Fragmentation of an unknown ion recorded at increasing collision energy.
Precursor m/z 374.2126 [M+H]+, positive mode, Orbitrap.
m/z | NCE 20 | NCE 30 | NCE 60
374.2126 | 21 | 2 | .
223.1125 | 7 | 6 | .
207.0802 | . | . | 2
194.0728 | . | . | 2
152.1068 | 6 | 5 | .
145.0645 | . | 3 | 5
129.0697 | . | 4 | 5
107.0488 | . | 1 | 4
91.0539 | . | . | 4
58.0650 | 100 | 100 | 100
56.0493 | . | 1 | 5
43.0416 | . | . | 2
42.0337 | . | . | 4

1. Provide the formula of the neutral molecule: C25H27NO2
2. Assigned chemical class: Phenylpropanoids and polyketides / Stilbenes
3. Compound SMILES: CCC(=C(c1ccc(O)cc1)c1ccc(OCCNC)cc1)c1ccccc1
4. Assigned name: Endoxifen
5. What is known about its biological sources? Homo sapiens
